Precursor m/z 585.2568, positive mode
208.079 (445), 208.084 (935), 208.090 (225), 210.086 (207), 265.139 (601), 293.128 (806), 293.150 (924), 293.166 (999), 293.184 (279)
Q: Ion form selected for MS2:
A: [2M+H]+
Q: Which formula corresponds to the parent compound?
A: C15H20N2O2S
Q: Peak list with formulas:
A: 208.079 C11H14NOS+
Q: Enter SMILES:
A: CCC1C(=O)NCCN1C(=O)c1cc(SC)ccc1C
Q: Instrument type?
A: Bruker timsTOF Pro 2
Q: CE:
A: 40 eV
Q: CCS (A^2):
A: 230.7
